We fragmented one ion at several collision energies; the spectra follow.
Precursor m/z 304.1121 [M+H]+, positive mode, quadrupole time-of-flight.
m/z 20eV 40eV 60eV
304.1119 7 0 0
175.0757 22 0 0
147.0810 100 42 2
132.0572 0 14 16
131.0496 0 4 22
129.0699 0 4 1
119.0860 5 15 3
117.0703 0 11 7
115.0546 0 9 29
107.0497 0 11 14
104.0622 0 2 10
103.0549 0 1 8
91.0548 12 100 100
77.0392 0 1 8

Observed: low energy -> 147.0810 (C10H11O+) base peak; high energy -> 91.0548 (C7H7+) base peak.
{"fragments": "175.0757 C11H11O2+; 147.0810 C10H11O+; 131.0496 C9H7O+; 119.0860 C9H11+; 117.0703 C9H9+; 115.0546 C9H7+; 107.0497 C7H7O+; 91.0548 C7H7+", "formula": "C15H17N3O2S", "smiles": "COc1ccccc1C1(C(=O)N(C)c2nnc(C)s2)CC1"}
